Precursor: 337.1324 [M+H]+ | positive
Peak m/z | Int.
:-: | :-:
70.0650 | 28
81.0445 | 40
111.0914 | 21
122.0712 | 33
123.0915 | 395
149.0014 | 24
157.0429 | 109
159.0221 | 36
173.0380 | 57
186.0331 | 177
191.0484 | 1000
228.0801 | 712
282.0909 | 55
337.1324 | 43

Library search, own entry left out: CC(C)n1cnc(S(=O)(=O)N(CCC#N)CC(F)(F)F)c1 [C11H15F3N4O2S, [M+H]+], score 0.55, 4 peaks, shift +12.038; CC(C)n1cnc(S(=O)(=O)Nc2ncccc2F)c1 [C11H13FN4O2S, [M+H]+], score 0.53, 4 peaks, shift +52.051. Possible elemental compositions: C18H16F4N2 (+0.5 ppm), C15H20N4O3S (-1.5 ppm), C10H20F4N4O2S (+2.4 ppm), C17H21ClN2O3 (+3.1 ppm); 31 CHNOPSFCl formulas within 5 ppm. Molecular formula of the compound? C15H20N4O3S. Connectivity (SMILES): c1c(S(=O)(=O)N2CC(Oc3ccnc(C)c3)C2)ncn1C(C)C. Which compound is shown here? 2-methyl-4-[(1-{[1-(propan-2-yl)-1H-imidazol-4-yl]sulfonyl}azetidin-3-yl)oxy]pyridine. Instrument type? Orbitrap ID-X. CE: 30% (normalized).
